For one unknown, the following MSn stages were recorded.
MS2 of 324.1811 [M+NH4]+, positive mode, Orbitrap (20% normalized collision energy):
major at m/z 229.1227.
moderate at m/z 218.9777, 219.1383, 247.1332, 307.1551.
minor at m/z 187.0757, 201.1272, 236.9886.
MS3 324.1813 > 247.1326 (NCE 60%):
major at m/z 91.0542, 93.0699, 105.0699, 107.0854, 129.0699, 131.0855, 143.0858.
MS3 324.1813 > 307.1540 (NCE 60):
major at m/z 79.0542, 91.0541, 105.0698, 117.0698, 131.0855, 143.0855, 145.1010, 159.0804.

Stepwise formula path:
C17H26NO5+ -(C2H7NO2)-> C15H19O3+
C17H26NO5+ -(H3N)-> C17H23O5+
State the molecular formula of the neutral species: C17H22O5. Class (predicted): Terpene lactones. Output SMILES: C=C1CCC(OC(C)=O)C2(C)CC3(O)OC(=O)C(C)=C3CC12. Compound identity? (9a-hydroxy-3,8a-dimethyl-5-methylidene-2-oxo-4,4a,6,7,8,9-hexahydrobenzo[f][1]benzofuran-8-yl) acetate.
